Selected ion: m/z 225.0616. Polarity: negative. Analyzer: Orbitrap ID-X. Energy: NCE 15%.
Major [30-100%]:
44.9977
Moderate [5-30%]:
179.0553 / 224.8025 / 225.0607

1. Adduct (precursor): [M+HCOO]-
2. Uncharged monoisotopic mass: 180.0634
3. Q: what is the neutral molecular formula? C6H12O6
4. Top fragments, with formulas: 179.0553 C6H11O6-
5. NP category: Carbohydrates; Polyols; Cyclitols
6. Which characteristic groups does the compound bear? alcohol
7. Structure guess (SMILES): OC1C(O)C(O)C(O)C(O)C1O
8. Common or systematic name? inositol
9. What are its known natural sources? Glycine max, Pisum sativum, Phaseolus vulgaris and 19 more
